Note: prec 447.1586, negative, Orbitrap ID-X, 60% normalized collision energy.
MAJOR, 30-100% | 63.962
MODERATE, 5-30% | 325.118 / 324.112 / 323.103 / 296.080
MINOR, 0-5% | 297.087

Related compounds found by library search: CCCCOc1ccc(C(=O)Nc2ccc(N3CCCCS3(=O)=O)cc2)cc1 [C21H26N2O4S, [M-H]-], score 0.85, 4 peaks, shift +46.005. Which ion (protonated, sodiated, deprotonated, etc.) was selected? [M-H]-. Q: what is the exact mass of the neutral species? 448.1668. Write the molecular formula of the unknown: C22H28N2O6S. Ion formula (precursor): C22H27N2O6S-. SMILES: CCOc1cc(C(=O)Nc2ccc(N3CCCS3(=O)=O)cc2)cc(OCC)c1OCC.
